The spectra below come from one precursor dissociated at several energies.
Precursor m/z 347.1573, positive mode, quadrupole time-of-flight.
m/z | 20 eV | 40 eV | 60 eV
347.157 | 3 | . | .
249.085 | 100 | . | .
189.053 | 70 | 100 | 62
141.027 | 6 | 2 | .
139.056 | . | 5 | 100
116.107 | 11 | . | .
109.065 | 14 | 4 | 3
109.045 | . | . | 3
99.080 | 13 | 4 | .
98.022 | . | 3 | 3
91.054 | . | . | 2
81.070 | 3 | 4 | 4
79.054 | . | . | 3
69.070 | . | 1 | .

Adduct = [M+H]+
Formula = C16H21F3N2O3
Smiles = COc1ccc(C(NC(=O)NC2(C)CCOCC2)C(F)(F)F)cc1
